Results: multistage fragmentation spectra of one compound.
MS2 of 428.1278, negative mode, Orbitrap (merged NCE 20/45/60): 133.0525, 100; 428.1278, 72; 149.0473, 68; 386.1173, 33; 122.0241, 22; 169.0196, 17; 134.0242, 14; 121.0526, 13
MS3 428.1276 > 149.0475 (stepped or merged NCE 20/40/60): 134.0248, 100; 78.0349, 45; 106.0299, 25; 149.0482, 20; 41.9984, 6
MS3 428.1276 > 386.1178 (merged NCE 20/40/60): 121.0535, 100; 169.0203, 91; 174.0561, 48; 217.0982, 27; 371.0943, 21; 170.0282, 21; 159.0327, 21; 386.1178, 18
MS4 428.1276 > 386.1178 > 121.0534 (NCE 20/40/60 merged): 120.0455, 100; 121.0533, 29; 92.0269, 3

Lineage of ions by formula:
C21H22N3O5S- -(C13H15N2O3S)-> C8H7NO2-
C21H22N3O5S- -(C2H2O)-> C19H20N3O4S- -(C12H13N2O3S)-> C7H7NO-
By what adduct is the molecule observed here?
[M-H]-
What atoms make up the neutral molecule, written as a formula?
C21H23N3O5S
Compound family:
Benzenoids > Benzene and substituted derivatives
SMILES:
COc1ccc2c(c1)C1(CCN(S(=O)(=O)c3ccc(NC(C)=O)cc3)C1)C(=O)N2C
Compound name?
N-[4-({5-METHOXY-1-METHYL-2-OXO-1,2-DIHYDROSPIRO[INDOLE-3,3'-PYRROLIDIN]-1'-YL}SULFONYL)PHENYL]ACETAMIDE
